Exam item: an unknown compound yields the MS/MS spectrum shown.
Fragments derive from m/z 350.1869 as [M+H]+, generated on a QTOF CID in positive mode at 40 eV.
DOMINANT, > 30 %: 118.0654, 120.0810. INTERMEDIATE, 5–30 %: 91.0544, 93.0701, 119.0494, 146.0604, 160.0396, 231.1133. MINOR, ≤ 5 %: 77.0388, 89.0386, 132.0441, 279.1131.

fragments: 231.1133 C13H15N2O2+; 160.0396 C9H6NO2+; 146.0604 C9H8NO+; 120.0810 C8H10N+; 119.0494 C8H7O+; 118.0654 C8H8N+; 93.0701 C7H9+; 91.0544 C7H7+
formula: C21H23N3O2
rdbe: 12
groups: amide; urea; benzene ring; pyrrolidine
smiles: O=C(NCc1cccc(C(=O)N2CCCC2)c1)N1Cc2ccccc2C1
name: N-{[3-(pyrrolidine-1-carbonyl)phenyl]methyl}-2,3-dihydro-1H-isoindole-2-carboxamide
